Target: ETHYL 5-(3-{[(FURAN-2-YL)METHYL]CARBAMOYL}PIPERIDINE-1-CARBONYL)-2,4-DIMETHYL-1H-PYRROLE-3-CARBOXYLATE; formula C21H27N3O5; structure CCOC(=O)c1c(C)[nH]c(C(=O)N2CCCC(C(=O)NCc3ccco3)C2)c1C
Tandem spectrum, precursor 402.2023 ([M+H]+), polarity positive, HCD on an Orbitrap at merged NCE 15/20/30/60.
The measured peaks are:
81.0332 [40] [C5H5O+]
84.0805 [21] [C5H10N+]
112.0754 [19] [C6H10NO+]
166.0497 [3] [C8H8NO3+]
209.1286 [100] [C11H17N2O2+]
402.2022 [13] [C21H28N3O5+]
